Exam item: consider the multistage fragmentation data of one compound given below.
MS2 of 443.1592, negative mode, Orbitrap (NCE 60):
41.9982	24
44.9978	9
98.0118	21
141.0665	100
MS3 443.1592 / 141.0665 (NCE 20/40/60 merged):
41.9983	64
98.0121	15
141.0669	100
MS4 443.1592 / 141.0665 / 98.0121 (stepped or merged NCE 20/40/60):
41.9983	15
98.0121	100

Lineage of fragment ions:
C20H28ClN2O7-, minus C14H19ClO5 gives C6H9N2O2-, minus C3H7 gives C3H2N2O2-
Adduct: [M+HCOO]-
Formula: C19H27ClN2O5
Smiles: COC(=O)CC(NC(=O)C(NC(=O)OC(C)C)C(C)C)c1ccc(Cl)cc1
Name: (S,S)-Valifenalate
